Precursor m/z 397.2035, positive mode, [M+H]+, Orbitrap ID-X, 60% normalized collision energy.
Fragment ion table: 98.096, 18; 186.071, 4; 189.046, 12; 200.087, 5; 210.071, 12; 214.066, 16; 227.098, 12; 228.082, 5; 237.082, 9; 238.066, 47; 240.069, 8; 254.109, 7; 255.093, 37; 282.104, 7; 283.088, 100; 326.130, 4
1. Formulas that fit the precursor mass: C22H25FN4O2 (+0.2 ppm), C14H27ClF2N8O (-0.6 ppm), C11H28ClF3N8O2 (-3.4 ppm); 41 CHNOPSFCl formulas within 5 ppm
2. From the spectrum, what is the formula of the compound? C22H25FN4O2
3. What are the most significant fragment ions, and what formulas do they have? 283.088 C16H12FN2O2+, 255.093 C15H12FN2O+, 240.069 C14H9FN2O+, 238.066 C15H9FNO+, 237.082 C15H10FN2+, 227.098 C14H12FN2+, 210.071 C14H9FN+, 98.096 C6H12N+
4. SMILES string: Cc1[nH]c(C=C2C(=O)Nc3ccc(F)cc32)c(C)c1C(=O)NCCN1CCCC1
5. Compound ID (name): Toceranib
